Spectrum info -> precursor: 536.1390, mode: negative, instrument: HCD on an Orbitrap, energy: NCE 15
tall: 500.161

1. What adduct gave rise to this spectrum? [M+Cl]-
2. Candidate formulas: C17H28F4N7O2PS (-0.6 ppm), C28H24FN3O5 (-0.8 ppm), C17H33Cl2F4N5OS (-4.6 ppm); 185 CHNOPSFCl formulas within 5 ppm
3. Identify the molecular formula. C28H24FN3O5
4. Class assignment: Organic oxygen compounds > Organooxygen compounds > Ethers
5. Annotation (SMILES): COc1cc2nccc(Oc3ccc(NC(=O)C4(C(=O)Nc5ccc(F)cc5)CC4)cc3)c2cc1OC
6. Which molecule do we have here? Cabozantinib
